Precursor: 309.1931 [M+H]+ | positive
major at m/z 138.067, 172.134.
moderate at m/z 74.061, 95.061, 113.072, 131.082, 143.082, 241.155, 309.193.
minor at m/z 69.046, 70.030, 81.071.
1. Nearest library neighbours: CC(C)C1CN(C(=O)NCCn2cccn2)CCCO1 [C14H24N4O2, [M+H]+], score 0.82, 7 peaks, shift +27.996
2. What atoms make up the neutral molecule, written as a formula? C15H24N4O3
3. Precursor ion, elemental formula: C15H25N4O3+
4. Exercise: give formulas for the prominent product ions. 241.155 C12H21N2O3+; 172.134 C9H18NO2+; 143.082 C6H11N2O2+; 138.067 C6H8N3O+; 95.061 C5H7N2+
5. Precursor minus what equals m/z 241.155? C3H4N2
6. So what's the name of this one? N-[2-(1H-pyrazol-1-yl)ethyl]-3,7-dioxa-10-azaspiro[5.6]dodecane-10-carboxamide
7. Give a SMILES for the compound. O=C(NCCn1cccn1)N1CCOC2(CCOCC2)CC1
8. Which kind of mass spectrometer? Bruker timsTOF Pro 2
9. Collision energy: 20/40/60 eV combined
10. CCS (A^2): 177.2
